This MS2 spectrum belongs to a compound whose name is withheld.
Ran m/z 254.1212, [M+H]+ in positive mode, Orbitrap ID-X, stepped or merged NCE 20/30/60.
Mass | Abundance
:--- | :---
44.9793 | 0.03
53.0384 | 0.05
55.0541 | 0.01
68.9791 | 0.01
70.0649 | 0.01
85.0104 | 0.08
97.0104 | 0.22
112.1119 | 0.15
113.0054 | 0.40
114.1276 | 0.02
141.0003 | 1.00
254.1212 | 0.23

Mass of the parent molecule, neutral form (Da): 253.1136. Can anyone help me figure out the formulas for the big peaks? 141.0003 C6H5O2S+; 113.0054 C5H5OS+; 112.1119 C7H14N+; 97.0104 C5H5S+; 85.0104 C4H5S+; 53.0384 C4H5+. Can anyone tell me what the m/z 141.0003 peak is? C6H5O2S+. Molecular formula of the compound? C13H19NO2S. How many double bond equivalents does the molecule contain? 5. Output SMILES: CC1CCCC(C)N1Cc1ccc(C(=O)O)s1.
